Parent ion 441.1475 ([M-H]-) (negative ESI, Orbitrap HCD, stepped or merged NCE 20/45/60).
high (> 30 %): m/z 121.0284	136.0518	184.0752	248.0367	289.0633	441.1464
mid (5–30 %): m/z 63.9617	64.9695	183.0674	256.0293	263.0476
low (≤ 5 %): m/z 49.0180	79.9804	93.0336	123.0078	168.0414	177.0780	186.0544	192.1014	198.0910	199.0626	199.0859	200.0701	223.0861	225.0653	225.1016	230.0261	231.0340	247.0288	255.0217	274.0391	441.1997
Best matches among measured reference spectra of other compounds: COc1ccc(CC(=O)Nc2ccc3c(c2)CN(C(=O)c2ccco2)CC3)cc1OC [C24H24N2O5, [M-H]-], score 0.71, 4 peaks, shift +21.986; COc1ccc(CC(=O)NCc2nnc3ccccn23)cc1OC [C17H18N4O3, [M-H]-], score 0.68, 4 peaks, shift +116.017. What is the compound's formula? C23H26N2O5S. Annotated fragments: 184.0752 C12H10NO-; 136.0518 C8H8O2-; 121.0284 C7H5O2-; 64.9695 HO2S-; 63.9617 O2S-. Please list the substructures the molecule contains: methoxy; sulfonamide; benzene ring; pyridine. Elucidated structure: COc1ccc(CC(C)NS(=O)(=O)c2cc3c4c(c2)c(C)cc(=O)n4CC3)cc1OC.
